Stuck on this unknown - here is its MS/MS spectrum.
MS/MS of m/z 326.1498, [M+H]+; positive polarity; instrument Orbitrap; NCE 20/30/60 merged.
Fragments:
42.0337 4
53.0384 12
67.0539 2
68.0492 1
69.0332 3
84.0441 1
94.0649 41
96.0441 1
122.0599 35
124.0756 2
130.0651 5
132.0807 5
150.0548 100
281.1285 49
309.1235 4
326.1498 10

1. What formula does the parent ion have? C18H20N3O3+
2. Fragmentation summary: 281.1285 C17H17N2O2+; 150.0548 C8H8NO2+; 94.0649 C6H8N+
3. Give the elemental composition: C18H19N3O3
4. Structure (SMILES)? Cc1nc(C2CC2)oc1C(=O)N1Cc2ccccc2CC1C(N)=O
